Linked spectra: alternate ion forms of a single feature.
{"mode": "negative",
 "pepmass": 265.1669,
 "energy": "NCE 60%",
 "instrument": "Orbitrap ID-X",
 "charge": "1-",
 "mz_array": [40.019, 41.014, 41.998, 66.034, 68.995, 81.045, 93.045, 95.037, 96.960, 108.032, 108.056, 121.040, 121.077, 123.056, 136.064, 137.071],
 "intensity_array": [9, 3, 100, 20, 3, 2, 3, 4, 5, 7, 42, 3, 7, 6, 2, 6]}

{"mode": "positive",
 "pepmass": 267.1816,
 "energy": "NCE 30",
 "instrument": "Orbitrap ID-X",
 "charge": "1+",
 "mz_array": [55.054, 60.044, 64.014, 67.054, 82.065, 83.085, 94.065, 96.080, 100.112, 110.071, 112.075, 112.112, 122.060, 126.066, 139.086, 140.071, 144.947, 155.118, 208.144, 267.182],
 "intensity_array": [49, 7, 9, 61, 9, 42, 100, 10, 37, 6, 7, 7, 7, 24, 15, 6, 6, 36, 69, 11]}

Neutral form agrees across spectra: 266.1742 from 265.1669 as [M-H]-, 266.1743 from 267.1816 as [M+H]+.
Formula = C13H22N4O2
Fragments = from the [M+H]+ precursor, 100.112 C6H14N+, 94.065 C6H8N+, 83.085 C6H11+, 67.054 C5H7+, 55.054 C4H7+
Smiles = CC(C)CC(O)CNC(=O)Cn1cc(C2CC2)nn1
